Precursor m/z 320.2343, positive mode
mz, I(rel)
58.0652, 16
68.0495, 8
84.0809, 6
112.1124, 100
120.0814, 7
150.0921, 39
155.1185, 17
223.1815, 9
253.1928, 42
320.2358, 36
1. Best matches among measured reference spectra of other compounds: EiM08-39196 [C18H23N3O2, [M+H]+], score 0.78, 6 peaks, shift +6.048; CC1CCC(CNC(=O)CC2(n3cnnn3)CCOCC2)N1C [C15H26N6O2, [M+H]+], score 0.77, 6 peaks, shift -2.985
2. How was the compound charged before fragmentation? [M+H]+
3. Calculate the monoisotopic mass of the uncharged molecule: 319.2260
4. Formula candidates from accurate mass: C15H30FN3O3 (-0.3 ppm), C16H34NO3P (-1.9 ppm), C17H34ClNO2 (-2.5 ppm), C18H29N3O2 (+3.3 ppm); 5 CHNOPSFCl formulas within 5 ppm
5. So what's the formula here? C18H29N3O2
6. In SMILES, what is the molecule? CCN1CCCC1CNC(=O)CC1(n2cccc2)CCOCC1
7. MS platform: Orbitrap ID-X
8. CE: NCE 45
